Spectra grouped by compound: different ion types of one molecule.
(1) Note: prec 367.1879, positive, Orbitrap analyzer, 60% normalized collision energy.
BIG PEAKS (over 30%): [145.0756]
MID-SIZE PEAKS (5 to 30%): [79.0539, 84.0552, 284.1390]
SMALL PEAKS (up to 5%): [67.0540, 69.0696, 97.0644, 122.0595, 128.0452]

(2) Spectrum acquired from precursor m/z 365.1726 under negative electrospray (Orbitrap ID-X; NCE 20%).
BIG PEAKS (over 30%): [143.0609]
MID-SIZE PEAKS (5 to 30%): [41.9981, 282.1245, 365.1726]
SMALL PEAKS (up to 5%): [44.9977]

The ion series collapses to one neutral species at 366.1806 from 367.1879 as [M+H]+; 366.1799 from 365.1726 as [M-H]-.
1. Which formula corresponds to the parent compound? C19H22N6O2
2. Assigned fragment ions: from the [M+H]+ precursor, 284.1390 C16H18N3O2+; 145.0756 C9H9N2+; 97.0644 C6H9O+; 84.0552 C3H6N3+; 79.0539 C6H7+
3. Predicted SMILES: Cn1ncnc1C(=O)NC1CC(Cn2ccnc2-c2ccccc2)CC1O
